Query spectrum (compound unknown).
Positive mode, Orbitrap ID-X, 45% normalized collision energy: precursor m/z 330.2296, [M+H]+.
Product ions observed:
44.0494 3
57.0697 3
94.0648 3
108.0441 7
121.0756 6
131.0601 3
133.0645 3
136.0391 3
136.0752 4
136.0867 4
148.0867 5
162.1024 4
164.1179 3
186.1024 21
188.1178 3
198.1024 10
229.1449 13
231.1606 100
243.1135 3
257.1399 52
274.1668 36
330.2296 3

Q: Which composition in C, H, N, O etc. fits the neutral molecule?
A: C18H27N5O
Q: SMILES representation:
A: CC(C)(C)NC(=O)N1CC2CN(c3ccc(C4CC4)nn3)CC2C1
